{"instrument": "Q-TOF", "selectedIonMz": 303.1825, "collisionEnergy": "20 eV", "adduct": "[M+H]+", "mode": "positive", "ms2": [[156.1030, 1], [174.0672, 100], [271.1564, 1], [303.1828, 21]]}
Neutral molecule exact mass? 302.1743. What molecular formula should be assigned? C16H22N4O2. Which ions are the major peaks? 174.0672 C9H8N3O+. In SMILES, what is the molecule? COCC1CCCN(C(=O)c2cnn(C)c2-n2cccc2)C1.
